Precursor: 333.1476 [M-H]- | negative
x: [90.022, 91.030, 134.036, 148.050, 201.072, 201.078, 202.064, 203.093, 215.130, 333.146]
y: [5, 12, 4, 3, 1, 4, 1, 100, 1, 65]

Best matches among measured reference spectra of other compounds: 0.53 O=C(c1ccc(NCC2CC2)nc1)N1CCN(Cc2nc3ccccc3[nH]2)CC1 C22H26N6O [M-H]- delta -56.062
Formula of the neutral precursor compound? C18H18N6O
Write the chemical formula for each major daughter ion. 203.093 C10H11N4O-; 91.030 C5H3N2-; 90.022 C5H2N2-
Top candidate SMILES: N#Cc1c[nH]c(C(=O)N2CCN(Cc3nc4ccccc4[nH]3)CC2)c1
Which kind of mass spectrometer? Bruker timsTOF Pro 2
Collision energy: 20/40/60 eV combined
CCS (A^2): 190.2
